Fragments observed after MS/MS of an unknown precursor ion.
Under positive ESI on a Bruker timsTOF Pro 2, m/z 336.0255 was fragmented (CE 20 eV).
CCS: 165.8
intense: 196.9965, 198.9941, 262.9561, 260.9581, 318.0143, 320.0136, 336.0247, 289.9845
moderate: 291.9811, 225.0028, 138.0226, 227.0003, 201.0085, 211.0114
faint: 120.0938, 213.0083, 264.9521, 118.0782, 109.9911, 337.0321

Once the [M+H]+ adduct is accounted for, M = 336.0255 - 1.0073 = 335.0182 Da.
Elemental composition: C12H18BrNO3S, -2.5 ppm, RDBE 4.
Taking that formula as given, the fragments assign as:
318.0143 C12H17BrNO2S+, loss of water (H2O)
289.9845 C10H13BrNO2S+, loss of C2H6O
260.9581 C9H10BrO2S+, loss of C3H9NO
196.9965 C9H10Br+, loss of C3H9NO3S
138.0226 C3H8NO3S+, loss of C9H11Br
120.0938 C9H12+, loss of C3H7BrNO3S
118.0782 C9H10+, loss of C3H9BrNO3S
Fragment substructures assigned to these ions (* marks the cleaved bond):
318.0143 *CCCNS(=O)(=O)c1c(C)cc(C)c(Br)c1C
289.9845 *CNS(=O)(=O)c1c(C)cc(C)c(Br)c1C
260.9581 *S(=O)(=O)c1c(C)cc(C)c(Br)c1C
196.9965 *c1c(C)cc(C)c(Br)c1C
The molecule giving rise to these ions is Cc1cc(C)c(S(=O)(=O)NCCCO)c(C)c1Br (C12H18BrNO3S).
